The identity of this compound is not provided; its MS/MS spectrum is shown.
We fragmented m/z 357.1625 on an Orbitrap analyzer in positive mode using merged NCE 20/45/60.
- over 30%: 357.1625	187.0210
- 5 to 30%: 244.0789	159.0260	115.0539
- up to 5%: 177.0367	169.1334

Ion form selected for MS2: [M+H]+. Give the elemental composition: C20H24N2O2S. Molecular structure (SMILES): O=C(c1ccc(-c2ccsc2)cc1)N1CCCN(C2CCOC2)CC1.
